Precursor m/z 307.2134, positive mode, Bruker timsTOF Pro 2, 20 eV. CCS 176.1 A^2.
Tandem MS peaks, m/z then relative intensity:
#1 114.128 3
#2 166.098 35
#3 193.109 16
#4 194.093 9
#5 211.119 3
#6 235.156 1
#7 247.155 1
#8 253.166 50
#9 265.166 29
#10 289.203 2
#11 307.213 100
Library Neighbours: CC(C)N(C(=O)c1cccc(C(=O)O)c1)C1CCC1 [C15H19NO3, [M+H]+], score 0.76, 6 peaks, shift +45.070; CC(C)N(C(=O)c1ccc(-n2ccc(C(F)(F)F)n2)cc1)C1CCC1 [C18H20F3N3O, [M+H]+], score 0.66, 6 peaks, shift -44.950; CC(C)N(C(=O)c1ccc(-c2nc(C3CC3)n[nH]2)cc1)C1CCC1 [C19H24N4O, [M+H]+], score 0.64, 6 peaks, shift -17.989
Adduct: [M+H]+
Formula: C16H26N4O2
Fragments: 265.166 C13H21N4O2+, 253.166 C12H21N4O2+, 194.093 C9H12N3O2+, 193.109 C9H13N4O+, 166.098 C8H12N3O+
Smiles: CC(C)N(C(=O)Cn1nc2n(c1=O)CCCCC2)C1CCC1
